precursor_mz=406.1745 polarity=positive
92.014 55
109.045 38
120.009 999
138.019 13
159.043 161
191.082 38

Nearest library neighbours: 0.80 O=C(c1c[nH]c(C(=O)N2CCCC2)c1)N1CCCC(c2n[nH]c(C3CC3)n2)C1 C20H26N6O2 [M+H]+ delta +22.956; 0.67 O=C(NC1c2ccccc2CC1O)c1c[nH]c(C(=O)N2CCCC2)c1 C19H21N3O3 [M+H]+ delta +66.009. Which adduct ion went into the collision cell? [M+H]+. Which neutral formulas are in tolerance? C21H22F3N3O2 (+2.0 ppm), C18H26F3N3O2S (-6.3 ppm), C14H28FNO11 (+6.4 ppm); 119 CHNOPSFCl formulas within 10 ppm. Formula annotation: C21H22F3N3O2. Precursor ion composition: C21H23F3N3O2+. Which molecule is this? N-cyclopropyl-5-(pyrrolidine-1-carbonyl)-N-{[4-(trifluoromethyl)phenyl]methyl}-1H-pyrrole-3-carboxamide. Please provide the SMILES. O=C(c1cc(C(=O)N(Cc2ccc(C(F)(F)F)cc2)C2CC2)c[nH]1)N1CCCC1. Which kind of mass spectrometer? Bruker timsTOF Pro 2. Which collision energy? 60 eV. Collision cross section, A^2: 196.0.
